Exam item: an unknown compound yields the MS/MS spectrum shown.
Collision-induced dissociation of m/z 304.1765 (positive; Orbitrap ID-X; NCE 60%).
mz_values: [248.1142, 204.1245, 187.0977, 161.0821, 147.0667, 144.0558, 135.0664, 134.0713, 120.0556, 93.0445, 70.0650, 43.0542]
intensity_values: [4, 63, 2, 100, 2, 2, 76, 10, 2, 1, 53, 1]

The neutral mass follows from [M+H]+ as 304.1765 - 1.0073 = 303.1692 Da.
Within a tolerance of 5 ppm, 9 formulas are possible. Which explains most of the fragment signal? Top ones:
C15H29NOS2 +0.6 ppm, 18%
C15H21N5O2 -1.0 ppm, 100%
C10H22ClN9 +1.8 ppm, 19%
C10H24F3N5S -4.1 ppm, 18%
Note: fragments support C15H21N5O2 best. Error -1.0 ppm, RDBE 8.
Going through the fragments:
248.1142 C11H14N5O2+, loss of butene (C4H8)
204.1245 C10H14N5+, loss of C5H8O2 (Boc group as isobutene + CO2)
161.0821 C8H9N4+, loss of C7H13NO2
135.0664 C6H7N4+, loss of C9H15NO2
70.0650 C4H8N+, loss of C11H14N4O2
Each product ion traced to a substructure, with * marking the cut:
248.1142 *OC(=O)N1CCN(c2ncnc3cc[nH]c23)CC1
204.1245 *N1CCN(c2ncnc3cc[nH]c23)CC1
135.0664 *N(*)c1ncnc2cc[nH]c12
Pretty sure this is CC(C)(C)OC(=O)N1CCN(c2ncnc3cc[nH]c23)CC1 - formula checks out as C15H21N5O2.
